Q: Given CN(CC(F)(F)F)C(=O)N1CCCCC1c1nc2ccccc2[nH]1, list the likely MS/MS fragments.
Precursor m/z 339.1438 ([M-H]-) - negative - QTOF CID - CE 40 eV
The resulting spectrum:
dominant (>30%): 198.103 [C12H12N3-] / 226.098 [C13H12N3O-] / 251.093 / 264.102 / 279.125 [C16H15N4O-]
intermediate (5-30%): 183.093 [C12H11N2-] / 222.103
minor (<5%): 143.061 [C9H7N2-] / 146.072 [C8H8N3-] / 156.068 [C10H8N2-] / 209.047 / 235.063
